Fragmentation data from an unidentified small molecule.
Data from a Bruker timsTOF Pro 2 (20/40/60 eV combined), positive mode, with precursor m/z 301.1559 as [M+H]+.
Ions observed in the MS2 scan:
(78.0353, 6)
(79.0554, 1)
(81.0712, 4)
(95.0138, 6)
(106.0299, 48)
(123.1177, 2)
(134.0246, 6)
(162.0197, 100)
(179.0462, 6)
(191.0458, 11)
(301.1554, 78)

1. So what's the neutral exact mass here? 300.1474
2. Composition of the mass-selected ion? C17H21N2O3+
3. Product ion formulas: 191.0458 C9H7N2O3+; 179.0462 C8H7N2O3+; 162.0197 C8H4NO3+; 134.0246 C7H4NO2+; 106.0299 C6H4NO+; 81.0712 C6H9+; 78.0353 C5H4N+
4. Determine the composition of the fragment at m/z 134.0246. C7H4NO2+
5. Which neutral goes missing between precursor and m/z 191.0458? C8H14
6. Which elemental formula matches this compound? C17H20N2O3
7. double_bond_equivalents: 9
8. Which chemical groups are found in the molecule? amide; piperidine; furan
9. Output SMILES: CC1CCN(C(=O)c2ncoc2-c2ccco2)CC12CCC2
